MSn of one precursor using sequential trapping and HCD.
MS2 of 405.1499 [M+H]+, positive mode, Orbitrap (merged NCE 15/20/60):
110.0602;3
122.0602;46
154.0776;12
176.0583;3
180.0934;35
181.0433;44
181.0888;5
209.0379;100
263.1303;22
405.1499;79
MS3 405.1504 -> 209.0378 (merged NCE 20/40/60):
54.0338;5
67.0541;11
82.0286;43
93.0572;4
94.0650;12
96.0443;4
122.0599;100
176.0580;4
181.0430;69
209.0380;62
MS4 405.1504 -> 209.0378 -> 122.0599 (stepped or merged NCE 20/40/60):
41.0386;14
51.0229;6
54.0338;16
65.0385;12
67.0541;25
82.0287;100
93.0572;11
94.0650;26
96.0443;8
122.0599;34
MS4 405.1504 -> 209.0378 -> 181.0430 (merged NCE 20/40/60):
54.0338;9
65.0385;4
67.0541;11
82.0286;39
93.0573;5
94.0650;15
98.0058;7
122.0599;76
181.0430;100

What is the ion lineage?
C18H22FN6O2S+ -(C9H13FN4)-> C9H9N2O2S+ -(C2HNOS)-> C7H8NO+
C18H22FN6O2S+ -(C9H13FN4)-> C9H9N2O2S+ -(CO)-> C8H9N2OS+
Deduce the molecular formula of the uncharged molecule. C18H21FN6O2S. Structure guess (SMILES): S1CC(CC(=O)N2CCN(c3ncnc(C)c3F)CC2)n2c1ncc(C)c2=O.
